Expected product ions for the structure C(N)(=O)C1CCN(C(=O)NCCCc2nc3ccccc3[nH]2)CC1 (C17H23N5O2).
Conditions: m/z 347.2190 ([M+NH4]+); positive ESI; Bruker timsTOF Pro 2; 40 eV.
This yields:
Dominant (above 30% of base peak) | 194.129,135.092,125.071,154.098
Intermediate (5-30%) | 163.087,98.060,147.092,97.076,109.076
Minor (below 5%) | 175.087,137.108,108.081
CCS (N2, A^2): 182.8
